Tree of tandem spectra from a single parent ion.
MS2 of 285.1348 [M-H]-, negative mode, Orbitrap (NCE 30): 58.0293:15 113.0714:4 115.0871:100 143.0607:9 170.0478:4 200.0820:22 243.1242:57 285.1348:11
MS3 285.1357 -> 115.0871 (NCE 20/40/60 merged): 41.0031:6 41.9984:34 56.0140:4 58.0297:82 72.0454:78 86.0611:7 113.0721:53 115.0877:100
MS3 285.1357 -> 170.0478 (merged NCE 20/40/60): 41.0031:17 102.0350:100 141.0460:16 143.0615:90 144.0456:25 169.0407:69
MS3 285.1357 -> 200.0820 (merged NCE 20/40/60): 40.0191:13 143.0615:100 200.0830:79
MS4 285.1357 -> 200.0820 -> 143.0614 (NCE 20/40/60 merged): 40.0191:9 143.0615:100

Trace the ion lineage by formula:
C15H17N4O2- -(C10H6N2O)-> C5H11N2O-
C15H17N4O2- -(C5H11N2O)-> C10H6N2O-
C15H17N4O2- -(C4H7NO)-> C11H10N3O- -(C2H3NO)-> C9H7N2-
- what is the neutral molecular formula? C15H18N4O2
- What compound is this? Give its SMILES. c1ccc(-c2ncc[nH]2)c(C(=O)N(C)CCNC(C)=O)c1
